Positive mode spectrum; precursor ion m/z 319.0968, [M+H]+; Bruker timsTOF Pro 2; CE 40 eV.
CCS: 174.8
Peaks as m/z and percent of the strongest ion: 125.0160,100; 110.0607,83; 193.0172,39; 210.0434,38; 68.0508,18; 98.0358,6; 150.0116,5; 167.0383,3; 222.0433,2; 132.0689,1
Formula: C15H15ClN4O2
Smiles: Cc1noc(C)c1CNc1nnc(Cc2ccccc2Cl)o1
